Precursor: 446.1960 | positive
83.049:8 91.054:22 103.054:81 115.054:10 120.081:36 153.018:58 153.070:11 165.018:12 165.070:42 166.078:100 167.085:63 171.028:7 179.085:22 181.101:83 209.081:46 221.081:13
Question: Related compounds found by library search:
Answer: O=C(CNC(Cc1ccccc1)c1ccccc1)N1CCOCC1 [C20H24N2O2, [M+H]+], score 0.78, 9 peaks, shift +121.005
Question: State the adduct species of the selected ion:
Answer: [M+H]+
Question: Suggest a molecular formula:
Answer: C27H27NO5
Question: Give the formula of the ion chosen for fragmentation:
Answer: C27H28NO5+
Question: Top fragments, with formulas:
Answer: 181.101 C14H13+, 166.078 C13H10+, 103.054 C8H7+
Question: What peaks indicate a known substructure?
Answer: 91.054 = benzyl/tropylium
Question: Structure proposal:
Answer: CC1(C)CC(=O)c2c(O)cc(OCC(=O)NCC(c3ccccc3)c3ccccc3)cc2O1
Question: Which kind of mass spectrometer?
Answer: Orbitrap ID-X
Question: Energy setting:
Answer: NCE 60%
